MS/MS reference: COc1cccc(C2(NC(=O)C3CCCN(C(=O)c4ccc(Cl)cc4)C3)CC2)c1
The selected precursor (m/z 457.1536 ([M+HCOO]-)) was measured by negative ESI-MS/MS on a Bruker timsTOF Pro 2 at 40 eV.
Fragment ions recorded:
```
111.0002 / 15.5 [C6H4Cl-]
111.0805 / 13.3
154.0061 / 59.5 [C7H5ClNO-]
162.0912 / 22.2 [C10H12NO-]
174.0552 / 20.9 [C10H8NO2-]
180.0225 / 38.1 [C9H7ClNO-]
187.0649 / 10.3
188.0713 / 69.0 [C11H10NO2-]
222.0689 / 34.5 [C12H13ClNO-]
226.1238 / 15.6 [C15H16NO-]
238.1237 / 26.6 [C16H16NO-]
244.1337 / 80.6 [C15H18NO2-]
393.1379 / 10.6 [C23H22ClN2O2-]
395.1147 / 35.3 [C22H20ClN2O3-]
396.1226 / 61.6 [C22H21ClN2O3-]
411.1477 / 100.0 [C23H24ClN2O3-]
```
Ion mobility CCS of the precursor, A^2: 205.8
